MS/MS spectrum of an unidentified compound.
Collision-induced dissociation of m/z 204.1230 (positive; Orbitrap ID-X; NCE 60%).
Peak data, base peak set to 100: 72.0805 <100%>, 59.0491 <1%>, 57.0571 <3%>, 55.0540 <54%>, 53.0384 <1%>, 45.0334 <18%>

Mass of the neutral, [M+H]+ basis: 204.1230 - 1.0073 = 203.1157 Da
Exactly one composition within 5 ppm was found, C9H17NO4, at -0.2 ppm and RDBE 2.
Candidate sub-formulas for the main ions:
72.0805 C4H10N+, loss of C5H8O4; valine immonium
57.0571 C3H7N+, loss of C6H11O4
55.0540 C4H7+, loss of C5H11NO4
45.0334 C2H5O+, loss of C7H13NO3
Likely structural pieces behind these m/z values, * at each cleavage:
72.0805 *NC(*)C(C)C
55.0540 *C(*)C(C)C
Everything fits COC(=O)C(NC(=O)C(C)O)C(C)C, a C9H17NO4 molecule.
Classification: Organic acids and derivatives > Carboxylic acids and derivatives > Amino acids, peptides, and analogues
